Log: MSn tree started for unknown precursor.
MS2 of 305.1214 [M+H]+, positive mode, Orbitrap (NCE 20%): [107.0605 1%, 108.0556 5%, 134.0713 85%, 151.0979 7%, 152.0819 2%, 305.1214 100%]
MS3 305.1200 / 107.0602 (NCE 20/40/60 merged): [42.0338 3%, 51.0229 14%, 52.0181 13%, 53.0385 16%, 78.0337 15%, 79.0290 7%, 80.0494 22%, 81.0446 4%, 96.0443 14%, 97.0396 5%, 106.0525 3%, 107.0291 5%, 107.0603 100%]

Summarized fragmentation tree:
C15H15F2N4O+, minus C9H8F2N2O gives C6H7N2+
formula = C15H14F2N4O
smiles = O=C(Cc1ccc(F)cc1F)NC1CN(c2cnccn2)C1
